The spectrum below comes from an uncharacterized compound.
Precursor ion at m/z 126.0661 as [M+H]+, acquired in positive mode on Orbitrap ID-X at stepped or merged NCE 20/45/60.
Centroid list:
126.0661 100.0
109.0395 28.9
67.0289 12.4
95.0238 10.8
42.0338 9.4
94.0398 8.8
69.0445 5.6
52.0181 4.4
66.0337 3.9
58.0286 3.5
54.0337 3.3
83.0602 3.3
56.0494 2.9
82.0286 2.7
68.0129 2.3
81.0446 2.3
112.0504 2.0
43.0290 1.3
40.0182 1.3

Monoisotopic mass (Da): 125.0589
Molecular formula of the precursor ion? C5H8N3O+
Assigned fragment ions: 109.0395 C5H5N2O+; 95.0238 C4H3N2O+; 94.0398 C4H4N3+; 83.0602 C4H7N2+; 69.0445 C3H5N2+; 67.0289 C3H3N2+
Give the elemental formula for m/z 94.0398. C4H4N3+
Losses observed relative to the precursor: H3N (ammonia) to 109.0395, CH4O (methanol) to 94.0398
What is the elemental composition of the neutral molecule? C5H7N3O
Anyone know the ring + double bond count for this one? 4
Molecule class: Organoheterocyclic compounds > Diazines > Pyrimidines and pyrimidine derivatives
Anyone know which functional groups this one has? methoxy, pyrimidine
Write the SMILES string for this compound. c1(OC)nccc(N)n1
Common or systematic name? 2-methoxypyrimidin-4-amine
